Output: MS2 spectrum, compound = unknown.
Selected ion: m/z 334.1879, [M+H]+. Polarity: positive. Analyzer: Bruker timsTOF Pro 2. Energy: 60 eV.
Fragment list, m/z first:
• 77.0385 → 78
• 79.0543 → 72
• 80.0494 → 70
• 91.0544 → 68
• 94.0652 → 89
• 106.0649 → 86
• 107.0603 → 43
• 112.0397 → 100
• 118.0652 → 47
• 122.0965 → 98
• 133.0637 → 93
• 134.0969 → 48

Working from [M+H]+: M = 334.1879 - 1.0073 = 333.1806 Da.
Neutral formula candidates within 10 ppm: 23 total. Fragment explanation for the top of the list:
C16H23N5O3 +1.6 ppm, 100%
C10H24N9O2P +4.7 ppm, 100%
C14H22F3N5O +8.9 ppm, 100%
C11H21F2N9O -9.3 ppm, 100%
Coverage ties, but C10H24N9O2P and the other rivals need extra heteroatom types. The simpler C16H23N5O3 is right (+1.6 ppm; RDBE 8).
Here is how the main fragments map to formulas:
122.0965 C8H12N+, loss of C8H12N4O3
112.0397 C5H6NO2+, loss of C11H18N4O
106.0649 C7H8N+, loss of C9H16N4O3
94.0652 C6H8N+, loss of C10H16N4O3
77.0385 C6H5+, loss of C10H19N5O3
Observed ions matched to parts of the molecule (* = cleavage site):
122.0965 *CN1CC(*)C(C2CC2)C1
112.0397 *Cc1cc(OC)no1
106.0649 *C1CN(*)CC1C1CC1
The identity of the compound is COCc1n[nH]c(C2CN(Cc3cc(OC)no3)CC2C2CC2)n1, formula C16H23N5O3.
Stereochemistry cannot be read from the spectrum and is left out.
